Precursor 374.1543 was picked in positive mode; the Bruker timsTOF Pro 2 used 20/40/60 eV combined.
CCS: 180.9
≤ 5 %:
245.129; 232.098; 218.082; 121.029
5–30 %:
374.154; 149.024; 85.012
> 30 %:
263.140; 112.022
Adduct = [M+H]+
Formula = C19H23N3O3S
Groups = carboxylic acid; amide; tertiary amine; benzene ring; pyrrolidine; thiazole
Smiles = Cc1ncsc1CN(C)CC1CCN(C(=O)c2cccc(C(=O)O)c2)C1
